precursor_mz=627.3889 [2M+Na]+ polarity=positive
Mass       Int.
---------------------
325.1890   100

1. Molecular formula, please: C18H26N2O2
2. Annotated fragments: 325.1890 C18H26N2NaO2+
3. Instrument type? Bruker timsTOF Pro 2
4. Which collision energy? stepped 20/40/60 eV
5. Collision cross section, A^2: 250.9
